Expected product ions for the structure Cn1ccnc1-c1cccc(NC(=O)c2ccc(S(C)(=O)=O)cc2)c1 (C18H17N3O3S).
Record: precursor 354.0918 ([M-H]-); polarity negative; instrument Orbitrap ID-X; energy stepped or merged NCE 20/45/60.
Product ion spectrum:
354.0916 ... 100 "C18H16N3O3S-"
155.0166 ... 92 "C7H7O2S-"
78.9854 ... 37 "CH3O2S-"
139.9931 ... 22
63.9619 ... 14 "O2S-"
198.0666 ... 6 "C11H8N3O-"
275.1060 ... 5 "C17H13N3O-"
170.0718 ... 4 "C10H8N3-"
